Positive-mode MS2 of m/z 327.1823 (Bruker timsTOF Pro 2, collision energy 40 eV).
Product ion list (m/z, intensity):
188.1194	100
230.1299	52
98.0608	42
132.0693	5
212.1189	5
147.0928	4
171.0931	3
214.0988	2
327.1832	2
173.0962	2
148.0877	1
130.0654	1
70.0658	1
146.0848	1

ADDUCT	[M+H]+
FORMULA	C18H22N4O2
GROUPS	amide, lactam, benzene ring, pyrazole
SMILES	Cc1cc(C)n(-c2cccc(NC(=O)CC3CCCC(=O)N3)c2)n1
